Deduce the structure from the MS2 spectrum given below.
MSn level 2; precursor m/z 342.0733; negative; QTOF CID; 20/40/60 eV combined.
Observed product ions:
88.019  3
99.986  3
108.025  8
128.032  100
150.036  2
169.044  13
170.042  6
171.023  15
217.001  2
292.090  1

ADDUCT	[M-H]-
PRECURSOR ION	C14H14F2N3O3S-
FRAGMENTS	171.023 C6H7N2O2S-, 170.042 C8H6F2NO-, 169.044 C7H9N2OS-, 128.032 C6H4F2N-, 108.025 C6H3FN-
FORMULA	C14H15F2N3O3S
SMILES	CC(C)c1noc(CS(=O)CC(=O)Nc2cc(F)ccc2F)n1
